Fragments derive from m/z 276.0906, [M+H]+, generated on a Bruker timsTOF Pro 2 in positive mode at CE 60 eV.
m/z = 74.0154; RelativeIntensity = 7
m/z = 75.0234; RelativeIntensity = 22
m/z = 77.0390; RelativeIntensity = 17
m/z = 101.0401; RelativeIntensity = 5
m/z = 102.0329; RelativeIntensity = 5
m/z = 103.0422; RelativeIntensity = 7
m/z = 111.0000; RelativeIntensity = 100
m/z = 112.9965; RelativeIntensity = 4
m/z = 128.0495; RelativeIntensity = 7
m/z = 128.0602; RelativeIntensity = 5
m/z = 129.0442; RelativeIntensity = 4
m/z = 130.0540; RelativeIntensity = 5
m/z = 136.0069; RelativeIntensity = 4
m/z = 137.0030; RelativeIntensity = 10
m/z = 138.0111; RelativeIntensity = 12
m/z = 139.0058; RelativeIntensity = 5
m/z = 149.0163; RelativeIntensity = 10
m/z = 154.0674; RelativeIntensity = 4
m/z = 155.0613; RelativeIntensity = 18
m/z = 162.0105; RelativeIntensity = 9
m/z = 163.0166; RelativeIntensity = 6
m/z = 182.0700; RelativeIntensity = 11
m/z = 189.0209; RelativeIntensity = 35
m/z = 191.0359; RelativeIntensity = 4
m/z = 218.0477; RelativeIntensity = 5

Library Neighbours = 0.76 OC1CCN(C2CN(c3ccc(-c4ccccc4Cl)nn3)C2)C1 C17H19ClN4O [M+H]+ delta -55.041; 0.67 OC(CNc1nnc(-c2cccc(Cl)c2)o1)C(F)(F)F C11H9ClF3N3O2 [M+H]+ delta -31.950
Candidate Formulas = C11H17NO5S (+2.1 ppm), C14H14ClN3O (+2.8 ppm), C7H16F2N3O4P (-4.8 ppm), C12H18FNOS2 (+7.0 ppm), C10H18N3O2PS (-8.8 ppm); 31 CHNOPSFCl formulas within 10 ppm
Formula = C14H14ClN3O
Fragments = 189.0209 C10H6ClN2+; 182.0700 C11H8N3+; 111.0000 C6H4Cl+; 77.0390 C6H5+; 75.0234 C6H3+
Diagnostic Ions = 77.0390 = phenyl
Groups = alcohol, benzene ring, aryl chloride
Smiles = OCC1CN(c2ccc(-c3ccccc3Cl)nn2)C1
